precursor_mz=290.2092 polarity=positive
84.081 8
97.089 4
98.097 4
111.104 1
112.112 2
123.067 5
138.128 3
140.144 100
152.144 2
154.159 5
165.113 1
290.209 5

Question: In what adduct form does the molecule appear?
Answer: [M+H]+
Question: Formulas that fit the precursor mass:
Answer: C16H26F3N (+0.7 ppm), C14H23N7 (+1.5 ppm), C11H24FN7O (-2.5 ppm); 6 CHNOPSFCl formulas within 10 ppm
Question: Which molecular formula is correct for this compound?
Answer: C14H23N7
Question: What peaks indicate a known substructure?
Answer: 84.081 = tetrahydropyridinium (piperidine type)
Question: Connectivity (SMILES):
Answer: CCCCN1CCCCC1CNc1ccc2nnnn2n1
Question: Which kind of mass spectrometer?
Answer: Bruker timsTOF Pro 2
Question: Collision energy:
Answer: 20 eV
Question: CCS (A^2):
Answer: 166.8
